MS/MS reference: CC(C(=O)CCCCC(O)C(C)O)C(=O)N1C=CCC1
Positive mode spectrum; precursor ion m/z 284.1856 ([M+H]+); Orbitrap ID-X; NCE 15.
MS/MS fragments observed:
70.0651 100 C4H8N+
126.0914 5 C7H12NO+
141.0912 4 C8H13O2+
197.1174 16 C11H17O3+
215.1283 5 C11H19O4+
248.1647 15 C15H22NO2+
266.1751 57 C15H24NO3+
284.1860 33 C15H26NO4+
